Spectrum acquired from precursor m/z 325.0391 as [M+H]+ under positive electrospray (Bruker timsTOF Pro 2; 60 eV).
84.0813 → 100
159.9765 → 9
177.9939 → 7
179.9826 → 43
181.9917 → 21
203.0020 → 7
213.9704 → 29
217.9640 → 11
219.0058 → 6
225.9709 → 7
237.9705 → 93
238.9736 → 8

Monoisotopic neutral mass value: 324.0311
Elemental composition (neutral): C12H12ClF3N2OS
Parent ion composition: C12H13ClF3N2OS+
Number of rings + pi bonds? 6
Annotation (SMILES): O=C1NCCCCC1Sc1ncc(C(F)(F)F)cc1Cl
